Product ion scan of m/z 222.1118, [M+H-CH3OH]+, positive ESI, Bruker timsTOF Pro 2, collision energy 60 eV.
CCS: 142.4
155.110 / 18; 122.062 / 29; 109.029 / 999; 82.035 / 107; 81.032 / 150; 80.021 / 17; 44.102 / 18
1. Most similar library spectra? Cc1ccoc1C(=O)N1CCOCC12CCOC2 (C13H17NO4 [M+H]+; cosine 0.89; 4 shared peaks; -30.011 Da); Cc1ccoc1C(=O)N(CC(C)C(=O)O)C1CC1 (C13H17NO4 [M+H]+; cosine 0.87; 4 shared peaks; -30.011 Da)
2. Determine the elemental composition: C13H19NO4
3. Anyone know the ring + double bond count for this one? 5
4. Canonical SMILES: COCC1CC(OC)CN1C(=O)c1occc1C
